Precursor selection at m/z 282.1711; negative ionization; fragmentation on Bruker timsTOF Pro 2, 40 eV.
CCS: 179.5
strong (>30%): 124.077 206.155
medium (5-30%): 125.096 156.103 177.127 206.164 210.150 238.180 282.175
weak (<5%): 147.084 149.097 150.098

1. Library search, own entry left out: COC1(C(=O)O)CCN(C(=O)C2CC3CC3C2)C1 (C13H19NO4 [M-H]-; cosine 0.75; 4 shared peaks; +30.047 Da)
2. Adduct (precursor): [M-H]-
3. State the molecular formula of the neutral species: C15H25NO4
4. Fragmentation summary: 238.180 C14H24NO2-, 210.150 C12H20NO2-, 206.155 C13H20NO-, 177.127 C12H17O-, 156.103 C8H14NO2-, 125.096 C8H13O-, 124.077 C7H10NO-
5. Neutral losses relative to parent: CO2 (carbon dioxide) to 238.180
6. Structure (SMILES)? COC1(C(=O)N2CCC(CC(=O)O)CC2)CCCCC1
